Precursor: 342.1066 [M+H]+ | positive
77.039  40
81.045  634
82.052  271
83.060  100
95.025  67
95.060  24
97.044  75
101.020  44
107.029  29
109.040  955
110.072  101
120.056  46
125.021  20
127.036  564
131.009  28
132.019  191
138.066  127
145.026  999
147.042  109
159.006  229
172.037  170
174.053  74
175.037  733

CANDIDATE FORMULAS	C15H14F3N3O3 (+1.8 ppm), C14H25Cl2NO2S (+3.0 ppm), C18H13F2N3O2 (+5.1 ppm); 79 CHNOPSFCl formulas within 10 ppm
FORMULA	C15H14F3N3O3
GROUPS	ester, amide, methoxy, benzene ring, pyrazole, aryl fluoride
SMILES	COC(=O)C(c1cc(F)c(F)c(F)c1)N(C)C(=O)c1ccnn1C
INSTRUMENT	Bruker timsTOF Pro 2
COLLISION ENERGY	60 eV
CCS	176.6
